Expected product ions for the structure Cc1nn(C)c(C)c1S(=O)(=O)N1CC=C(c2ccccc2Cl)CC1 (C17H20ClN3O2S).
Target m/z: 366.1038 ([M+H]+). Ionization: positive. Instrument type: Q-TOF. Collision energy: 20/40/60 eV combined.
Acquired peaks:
strong (>30%): 110.0848 202.0655 366.1049
medium (5-30%): 175.0544 192.0585
weak (<5%): 109.0772 127.0876 173.0391
